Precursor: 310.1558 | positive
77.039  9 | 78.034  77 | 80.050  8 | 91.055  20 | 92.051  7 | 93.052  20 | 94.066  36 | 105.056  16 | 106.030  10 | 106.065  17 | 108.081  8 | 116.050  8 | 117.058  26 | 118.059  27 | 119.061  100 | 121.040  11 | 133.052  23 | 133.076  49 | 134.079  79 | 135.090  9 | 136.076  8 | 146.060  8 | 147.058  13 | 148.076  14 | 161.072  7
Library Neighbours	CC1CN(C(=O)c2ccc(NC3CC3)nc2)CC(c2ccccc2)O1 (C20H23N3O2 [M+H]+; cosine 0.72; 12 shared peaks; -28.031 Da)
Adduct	[M+H]+
Formula	C18H19N3O2
Fragments	133.076 C8H9N2+; 133.052 C8H7NO+; 119.061 C7H7N2+; 117.058 C8H7N+; 78.034 C5H4N+
Diagnostic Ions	91.055 = benzyl/tropylium, 77.039 = phenyl
Groups	amide; methoxy; benzene ring; pyridine
Smiles	COc1cccc2c1CN(C(=O)c1ccc(NC3CC3)nc1)C2
Instrument	Bruker timsTOF Pro 2
Collision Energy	60 eV
Ccs	183.5
